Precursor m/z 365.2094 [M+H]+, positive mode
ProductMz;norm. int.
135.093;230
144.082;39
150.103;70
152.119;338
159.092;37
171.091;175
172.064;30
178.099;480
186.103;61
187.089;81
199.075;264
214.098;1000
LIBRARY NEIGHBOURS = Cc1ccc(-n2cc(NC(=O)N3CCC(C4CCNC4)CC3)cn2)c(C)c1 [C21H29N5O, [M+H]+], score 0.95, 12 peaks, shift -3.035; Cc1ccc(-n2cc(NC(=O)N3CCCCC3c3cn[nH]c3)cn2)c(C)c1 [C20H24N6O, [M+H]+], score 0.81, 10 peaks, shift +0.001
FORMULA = C20H24N6O
RDBE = 12
SMILES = Cc1ccc(-n2cc(NC(=O)N3CCC(c4ncc[nH]4)CC3)cn2)c(C)c1
INSTRUMENT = Bruker timsTOF Pro 2
COLLISION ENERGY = 40 eV
CCS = 198.1
